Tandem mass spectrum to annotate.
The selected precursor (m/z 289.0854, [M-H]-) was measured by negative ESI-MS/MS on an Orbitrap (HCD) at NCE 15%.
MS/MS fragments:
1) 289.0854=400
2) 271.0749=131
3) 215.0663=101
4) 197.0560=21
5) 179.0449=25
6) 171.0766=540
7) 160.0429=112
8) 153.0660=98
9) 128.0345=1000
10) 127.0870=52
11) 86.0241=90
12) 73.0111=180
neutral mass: 290.0936
precursor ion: C11H17N2O5S-
fragments: 271.0749 C11H15N2O4S-, 171.0766 C7H11N2O3-, 160.0429 C6H10NO2S-, 128.0345 C5H6NO3-, 73.0111 C3H5S-
neutral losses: H2O (water) to 271.0749; C5H7NO3 (pyroglutamic acid) to 160.0429
formula: C11H18N2O5S
class: Organic acids and derivatives > Carboxylic acids and derivatives
smiles: C=CCSCC(NC(=O)CCC(N)C(=O)O)C(=O)O
name: gamma-Glutamyl-S-allylcysteine
main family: Amaryllidaceae
